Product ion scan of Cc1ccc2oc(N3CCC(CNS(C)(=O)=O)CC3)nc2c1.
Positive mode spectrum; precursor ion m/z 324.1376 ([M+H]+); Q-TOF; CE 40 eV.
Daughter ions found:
{"ions": {"324.138": [100, "C15H22N3O3S+"],"161.072": [69, "C9H9N2O+"],"147.068": 41,"160.076": [40, "C10H10NO+"],"177.103": [33, "C10H13N2O+"],"175.087": [31, "C10H11N2O+"],"229.134": [28, "C14H17N2O+"],"149.071": [28, "C8H9N2O+"],"174.084": 27,"201.102": [24, "C12H13N2O+"],"148.067": [22, "C5H12N2OS+"],"215.118": [22, "C13H15N2O+"],"187.090": 15,"134.061": [14, "C8H8NO+"],"216.123": 13,"200.098": 11}}
Ion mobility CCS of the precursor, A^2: 173.3
